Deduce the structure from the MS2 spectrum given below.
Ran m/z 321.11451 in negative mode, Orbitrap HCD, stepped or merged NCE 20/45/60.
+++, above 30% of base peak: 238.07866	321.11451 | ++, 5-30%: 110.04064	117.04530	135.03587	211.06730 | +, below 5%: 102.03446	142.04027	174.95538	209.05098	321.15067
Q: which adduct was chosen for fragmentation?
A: [M-H]-
Q: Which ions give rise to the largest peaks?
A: 238.07866 C14H9FN3-; 110.04064 C6H5FN-
Q: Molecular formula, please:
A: C18H15FN4O
Q: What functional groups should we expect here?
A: amide; aniline nitrogen; benzene ring; pyrimidine; aryl fluoride
Q: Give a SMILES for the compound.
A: O=C(NC1CC1)c1nc(Nc2ccc(F)cc2)c2ccccc2n1
